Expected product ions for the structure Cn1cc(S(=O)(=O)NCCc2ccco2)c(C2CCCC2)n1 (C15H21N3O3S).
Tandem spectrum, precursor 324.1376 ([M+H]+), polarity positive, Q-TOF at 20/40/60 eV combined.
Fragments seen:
strong (>30%): 83.0498 [C5H7O+] 95.0512 109.0765 [C6H9N2+] 145.0070 [C4H5N2O2S+] 213.0697 [C9H13N2O2S+] 242.0963 [C10H16N3O2S+] 324.1381 [C15H22N3O3S+]
medium (5-30%): 81.0341 [C5H5O+] 83.0610 [C4H7N2+] 133.0762 [C8H9N2+] 136.0220 141.0485 [C6H9N2S+] 148.0221 151.0330 [C7H7N2S+] 151.1235 [C9H15N2+] 153.0486 [C7H9N2S+] 167.0641 [C8H11N2S+] 177.0484 195.0593 [C9H11N2OS+] 295.1114 [C14H19N2O3S+]
Ion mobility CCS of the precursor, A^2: 174.6
